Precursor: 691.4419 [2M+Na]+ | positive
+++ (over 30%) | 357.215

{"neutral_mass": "334.2256", "formula": "C19H30N2O3", "fragments": "357.215 C19H30N2NaO3+", "instrument": "Bruker timsTOF Pro 2", "collision_energy": "stepped 20/40/60 eV", "ccs": "263.8"}
